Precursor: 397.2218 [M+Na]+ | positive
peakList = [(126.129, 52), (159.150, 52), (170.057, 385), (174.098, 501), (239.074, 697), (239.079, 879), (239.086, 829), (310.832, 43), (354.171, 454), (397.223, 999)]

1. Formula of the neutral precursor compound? C20H30N4O3
2. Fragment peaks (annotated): 239.079 C12H12N2NaO2+, 159.150 C8H19N2O+, 126.129 C8H16N+
3. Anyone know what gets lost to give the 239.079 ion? C8H18N2O
4. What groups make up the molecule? lactam; alcohol; tertiary amine; urea; benzene ring; piperazine
5. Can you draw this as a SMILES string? CC1(C)CN(C(=O)NCCN2CCc3ccccc3C2=O)CCN1CCO
6. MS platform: Bruker timsTOF Pro 2
7. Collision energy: 40 eV
8. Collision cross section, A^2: 186.6
